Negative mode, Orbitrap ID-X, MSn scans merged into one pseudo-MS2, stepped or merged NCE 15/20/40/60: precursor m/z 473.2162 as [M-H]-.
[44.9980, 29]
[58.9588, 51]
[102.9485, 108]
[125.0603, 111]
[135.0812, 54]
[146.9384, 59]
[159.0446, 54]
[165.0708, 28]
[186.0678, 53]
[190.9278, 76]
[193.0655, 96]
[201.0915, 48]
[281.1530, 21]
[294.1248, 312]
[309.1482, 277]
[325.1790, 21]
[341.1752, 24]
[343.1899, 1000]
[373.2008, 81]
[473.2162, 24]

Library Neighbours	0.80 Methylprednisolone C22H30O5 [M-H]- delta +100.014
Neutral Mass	474.2254
Formula	C26H34O8
Class	Pregnane steroids
Smiles	C(=O)(COC(=O)CCC(=O)O)C1(O)CCC2C3CC(C)C4=CC(=O)C=CC4(C)C3C(O)CC21C
Name	Methylprednisolone hemisuccinate
